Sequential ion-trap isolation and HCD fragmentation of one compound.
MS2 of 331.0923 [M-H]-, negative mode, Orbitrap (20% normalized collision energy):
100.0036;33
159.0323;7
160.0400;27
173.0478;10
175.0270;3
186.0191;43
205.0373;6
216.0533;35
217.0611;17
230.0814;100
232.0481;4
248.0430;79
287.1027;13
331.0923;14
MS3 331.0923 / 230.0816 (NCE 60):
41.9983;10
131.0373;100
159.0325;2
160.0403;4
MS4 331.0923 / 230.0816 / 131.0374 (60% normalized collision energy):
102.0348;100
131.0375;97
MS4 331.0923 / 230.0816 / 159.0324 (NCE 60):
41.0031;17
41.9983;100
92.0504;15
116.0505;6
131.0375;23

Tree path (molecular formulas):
C16H15N2O6-, minus C3H3NO3 gives C13H12NO3-, minus C5H7O2 gives C8H5NO-
C16H15N2O6-, minus C3H3NO3 gives C13H12NO3-, minus C4H7O gives C9H5NO2-
1. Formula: C16H16N2O6
2. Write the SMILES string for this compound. C1CC1COn1c(=O)c(C(=O)NCC(=O)O)c(O)c2ccccc21
3. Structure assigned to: Desidustat
